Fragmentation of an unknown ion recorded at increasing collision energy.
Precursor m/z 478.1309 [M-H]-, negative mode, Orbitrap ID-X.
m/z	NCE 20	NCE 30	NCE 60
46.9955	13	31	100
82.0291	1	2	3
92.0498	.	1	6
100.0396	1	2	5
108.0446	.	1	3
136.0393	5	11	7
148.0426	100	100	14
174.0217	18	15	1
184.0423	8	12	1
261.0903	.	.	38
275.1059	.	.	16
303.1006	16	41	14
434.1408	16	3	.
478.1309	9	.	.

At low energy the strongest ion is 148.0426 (C5H10NO2S-), but at high energy 46.9955 (CH3S-) outgrows it.
{"formula": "C26H25NO6S", "smiles": "O=C(Cc1c(C)c2cc3c(-c4ccc(C)cc4)coc3cc2oc1=O)NC(CCSC)C(=O)O", "name": "EiM07-29218"}
